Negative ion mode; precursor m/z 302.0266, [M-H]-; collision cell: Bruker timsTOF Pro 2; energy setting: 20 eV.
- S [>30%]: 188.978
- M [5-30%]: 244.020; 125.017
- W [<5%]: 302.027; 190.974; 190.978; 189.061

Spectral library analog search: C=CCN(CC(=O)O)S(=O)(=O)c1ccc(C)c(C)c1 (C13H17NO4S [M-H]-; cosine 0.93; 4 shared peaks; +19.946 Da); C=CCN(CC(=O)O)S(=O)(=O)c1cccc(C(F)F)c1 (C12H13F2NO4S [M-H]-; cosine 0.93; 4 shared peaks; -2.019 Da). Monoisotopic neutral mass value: 303.0332. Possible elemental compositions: C9H8F2N5O3P (+2.0 ppm), C12H14ClNO4S (+2.2 ppm), C11H14NO5PS (+2.8 ppm); 61 CHNOPSFCl formulas within 10 ppm. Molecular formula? C12H14ClNO4S. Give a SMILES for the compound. C=CCN(CC(=O)O)S(=O)(=O)c1cc(Cl)ccc1C.
